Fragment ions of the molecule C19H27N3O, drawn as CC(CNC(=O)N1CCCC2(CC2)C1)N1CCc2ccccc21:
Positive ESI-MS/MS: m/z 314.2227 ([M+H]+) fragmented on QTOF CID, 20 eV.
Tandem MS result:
TALL	112.1125 [C7H14N+]	195.1498 [C11H19N2O+]	203.1184 [C12H15N2O+]	314.2234 [C19H28N3O+]
CCS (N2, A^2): 179.2
